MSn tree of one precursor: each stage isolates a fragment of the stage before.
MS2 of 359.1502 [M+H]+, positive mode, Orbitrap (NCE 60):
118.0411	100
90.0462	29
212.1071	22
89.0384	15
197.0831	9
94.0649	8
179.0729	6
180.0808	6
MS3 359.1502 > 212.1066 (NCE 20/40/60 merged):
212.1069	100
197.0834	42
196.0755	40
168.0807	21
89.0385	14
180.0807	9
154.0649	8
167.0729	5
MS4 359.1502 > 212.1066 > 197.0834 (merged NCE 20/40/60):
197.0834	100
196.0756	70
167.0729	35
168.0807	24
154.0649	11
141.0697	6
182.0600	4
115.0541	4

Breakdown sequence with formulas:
C21H19N4O2+ -(C7H5N3O)-> C14H14NO+ -(CH3)-> C13H11NO+
formula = C21H18N4O2
smiles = COc1ccccc1NC(=O)c1ccc(Cn2nnc3ccccc32)cc1
